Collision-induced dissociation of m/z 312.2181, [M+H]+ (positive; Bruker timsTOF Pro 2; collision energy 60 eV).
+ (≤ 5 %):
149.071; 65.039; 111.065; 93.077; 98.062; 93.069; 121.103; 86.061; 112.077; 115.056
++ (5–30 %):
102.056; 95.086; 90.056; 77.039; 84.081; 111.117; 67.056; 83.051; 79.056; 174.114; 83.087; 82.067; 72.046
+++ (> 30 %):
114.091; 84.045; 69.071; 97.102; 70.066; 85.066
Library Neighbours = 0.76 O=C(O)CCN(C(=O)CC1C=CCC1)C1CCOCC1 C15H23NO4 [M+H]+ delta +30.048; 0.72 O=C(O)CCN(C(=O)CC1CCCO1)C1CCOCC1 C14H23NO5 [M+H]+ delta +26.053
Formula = C17H29NO4
Fragments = 114.091 C6H12NO+; 84.045 C4H6NO+; 69.071 C5H9+
Smiles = C1(N(CCC(=O)O)C(=O)CC2CCCCCC2)CCOCC1
